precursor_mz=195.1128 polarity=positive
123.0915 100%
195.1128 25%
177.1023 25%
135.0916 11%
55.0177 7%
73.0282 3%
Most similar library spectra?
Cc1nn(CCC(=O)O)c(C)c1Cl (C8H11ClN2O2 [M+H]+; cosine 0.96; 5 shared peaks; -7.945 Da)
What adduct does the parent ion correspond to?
[M+H]+
Formula:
C10H14N2O2
Loss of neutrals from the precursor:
H2O (water) to 177.1023, C2H4O2 (acetic acid) to 135.0916
Q: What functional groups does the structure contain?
carboxylic acid; pyrazole
Suggested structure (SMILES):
O=C(O)CCn1ncc2c1CCCC2
Which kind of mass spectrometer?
Orbitrap ID-X
Energy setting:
NCE 30%
